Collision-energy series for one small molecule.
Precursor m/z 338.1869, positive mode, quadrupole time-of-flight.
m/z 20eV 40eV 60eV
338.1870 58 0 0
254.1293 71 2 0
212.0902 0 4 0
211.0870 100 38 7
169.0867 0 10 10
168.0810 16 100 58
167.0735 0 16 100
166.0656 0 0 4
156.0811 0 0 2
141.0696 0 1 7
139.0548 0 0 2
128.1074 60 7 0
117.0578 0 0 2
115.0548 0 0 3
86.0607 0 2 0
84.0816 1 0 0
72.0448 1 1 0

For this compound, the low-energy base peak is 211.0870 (C13H11N2O+) and the high-energy base peak is 167.0735 (C12H9N+).
Ion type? [M+H]+
Fragment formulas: 254.1293 C15H16N3O+, 211.0870 C13H11N2O+, 168.0810 C12H10N+, 167.0735 C12H9N+, 128.1074 C7H14NO+
State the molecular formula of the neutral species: C20H23N3O2
Tentative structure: O=C(NCc1cccc(-c2ccccn2)c1)N1CCOCC1C1CC1
